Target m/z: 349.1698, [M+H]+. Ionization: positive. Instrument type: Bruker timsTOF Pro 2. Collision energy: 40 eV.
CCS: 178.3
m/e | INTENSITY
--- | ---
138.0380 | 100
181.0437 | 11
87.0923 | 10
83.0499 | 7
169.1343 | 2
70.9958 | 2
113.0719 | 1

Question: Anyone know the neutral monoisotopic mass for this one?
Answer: 348.1620
Question: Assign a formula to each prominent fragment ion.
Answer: 181.0437 C8H9N2OS+; 138.0380 C7H8NS+; 87.0923 C4H11N2+; 83.0499 C5H7O+
Question: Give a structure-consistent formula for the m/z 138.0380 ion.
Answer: C7H8NS+
Question: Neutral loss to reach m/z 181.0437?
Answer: C9H16N2O
Question: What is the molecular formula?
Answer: C17H24N4O2S
Question: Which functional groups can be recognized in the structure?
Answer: amide, urea, piperazine, thiazole
Question: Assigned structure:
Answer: CC1CC1C(=O)N1CCN(C(=O)NCc2csc(C3CC3)n2)CC1
